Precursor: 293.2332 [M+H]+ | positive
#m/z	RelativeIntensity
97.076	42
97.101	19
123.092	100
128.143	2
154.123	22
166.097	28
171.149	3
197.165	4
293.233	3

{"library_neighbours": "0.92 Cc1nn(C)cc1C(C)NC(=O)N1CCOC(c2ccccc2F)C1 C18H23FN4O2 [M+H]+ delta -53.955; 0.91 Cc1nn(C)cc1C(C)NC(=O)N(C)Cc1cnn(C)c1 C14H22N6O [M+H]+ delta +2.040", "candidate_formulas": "C16H28N4O (-1.3 ppm), C15H32O5 (+3.2 ppm), C9H25FN10 (+4.0 ppm)", "formula": "C16H28N4O", "precursor_ion": "C16H29N4O+", "rdbe": "5", "smiles": "Cc1c(C(C)NC(=O)N(C)CC2CCCCC2)cnn1C", "instrument": "Orbitrap ID-X", "collision_energy": "NCE 30"}
